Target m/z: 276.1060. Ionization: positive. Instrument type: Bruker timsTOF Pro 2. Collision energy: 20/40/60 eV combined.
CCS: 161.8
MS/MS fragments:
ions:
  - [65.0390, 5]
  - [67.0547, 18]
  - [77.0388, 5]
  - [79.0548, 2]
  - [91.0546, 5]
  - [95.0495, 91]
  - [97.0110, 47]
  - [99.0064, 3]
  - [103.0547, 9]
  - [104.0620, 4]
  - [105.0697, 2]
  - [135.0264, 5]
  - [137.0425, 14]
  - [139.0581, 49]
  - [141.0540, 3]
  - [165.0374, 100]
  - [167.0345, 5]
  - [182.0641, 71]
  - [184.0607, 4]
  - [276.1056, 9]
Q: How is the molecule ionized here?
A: [M+H]+
Q: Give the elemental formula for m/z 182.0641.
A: C9H12NOS+
Q: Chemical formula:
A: C15H17NO2S
Q: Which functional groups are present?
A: amide, furan, thiophene
Q: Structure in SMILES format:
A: O=C(NCCc1ccco1)c1csc2c1CCCC2
Q: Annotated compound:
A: N-[2-(furan-2-yl)ethyl]-4,5,6,7-tetrahydro-1-benzothiophene-3-carboxamide
